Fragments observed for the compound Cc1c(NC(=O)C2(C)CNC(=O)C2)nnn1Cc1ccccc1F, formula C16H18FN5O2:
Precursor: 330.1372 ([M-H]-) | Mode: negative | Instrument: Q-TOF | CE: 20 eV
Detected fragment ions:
96.046 16 C5H6NO-
112.040 7 C5H6NO2-
130.066 14
149.071 13
150.079 11 C6H8N5-
157.077 6 C10H9N2-
165.091 5
184.064 6
185.072 13
204.070 19
206.093 13 C10H12N3O2-
239.119 6
253.099 6
259.126 27
282.125 18 C16H16N3O2-
302.131 100 C16H17FN3O2-
330.137 52 C16H17FN5O2-
CCS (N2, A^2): 183.5
